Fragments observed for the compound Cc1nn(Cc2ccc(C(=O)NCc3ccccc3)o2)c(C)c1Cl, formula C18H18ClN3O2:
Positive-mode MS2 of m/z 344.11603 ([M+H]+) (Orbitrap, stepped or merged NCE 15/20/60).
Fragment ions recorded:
peak, Mass, Relative, ion
1, 214.08647, 100.0, C13H12NO2+
2, 81.03327, 92.2, C5H5O+
3, 91.05409, 12.3, C7H7+
4, 53.03839, 7.9, C4H5+
5, 344.11583, 5.2, C18H19ClN3O2+
6, 132.04440, 5.2, C8H6NO+
7, 157.06472, 3.7, 
8, 186.09147, 3.6, C12H12NO+
9, 105.03323, 2.6, 
10, 171.08052, 2.3, 
